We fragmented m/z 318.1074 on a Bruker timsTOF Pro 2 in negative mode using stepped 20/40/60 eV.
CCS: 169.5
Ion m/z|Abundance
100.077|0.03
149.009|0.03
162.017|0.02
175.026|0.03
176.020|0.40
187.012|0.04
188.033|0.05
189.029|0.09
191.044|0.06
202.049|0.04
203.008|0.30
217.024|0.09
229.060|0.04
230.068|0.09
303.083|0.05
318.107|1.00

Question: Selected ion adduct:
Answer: [M-H]-
Question: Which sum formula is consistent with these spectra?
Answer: C13H16F3N3O3
Question: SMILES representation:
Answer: COc1cc(C(F)(F)F)ncc1NC(=O)N1CCOCC1C
